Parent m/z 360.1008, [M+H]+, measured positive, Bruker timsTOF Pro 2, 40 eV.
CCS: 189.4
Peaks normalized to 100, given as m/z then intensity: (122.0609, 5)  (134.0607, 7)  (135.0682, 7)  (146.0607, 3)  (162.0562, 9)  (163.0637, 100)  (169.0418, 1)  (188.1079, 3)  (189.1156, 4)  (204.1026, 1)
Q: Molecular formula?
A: C19H18ClNO4
Q: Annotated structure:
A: CC(C)(Oc1ccc(Cl)cc1)C(=O)Oc1ccc2c(c1)CCC(=O)N2
